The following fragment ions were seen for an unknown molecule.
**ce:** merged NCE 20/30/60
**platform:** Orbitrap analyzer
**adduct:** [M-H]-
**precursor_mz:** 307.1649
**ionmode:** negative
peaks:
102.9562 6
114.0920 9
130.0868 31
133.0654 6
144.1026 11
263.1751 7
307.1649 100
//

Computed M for [M-H]-: 307.1649 + 1.0073 = 308.1722
At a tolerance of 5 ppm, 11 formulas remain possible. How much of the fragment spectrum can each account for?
C10H25N6O3P -1.3 ppm, 83%
C11H25ClN6O2 -1.9 ppm, 83%
C16H24N2O4 -4.6 ppm, 92%
C16H24N2O4 (-4.6 ppm, RDBE 6) gives the best fit to the product ions.
Major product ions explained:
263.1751 C15H23N2O2-, loss of carbon dioxide (CO2)
144.1026 C7H14NO2-, loss of C9H9NO2
133.0654 C9H9O-, loss of C7H14N2O3
130.0868 C6H12NO2-, loss of C10H11NO2
114.0920 C6H12NO-, loss of C10H11NO3
Bond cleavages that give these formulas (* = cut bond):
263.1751 *C(CC(C)C)NC(=O)C(O)C(N)Cc1ccccc1
144.1026 *C(CC(C)C)NC(=O)C(*)O
133.0654 *C(O)C(*)Cc1ccccc1
130.0868 *NC(CC(C)C)C(=O)O
Natural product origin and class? Amino acids and Peptides; Small peptides; Dipeptides
Thus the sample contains Bestatin (C16H24N2O4), drawn as CC(C)CC(NC(=O)C(O)C(N)Cc1ccccc1)C(=O)O.
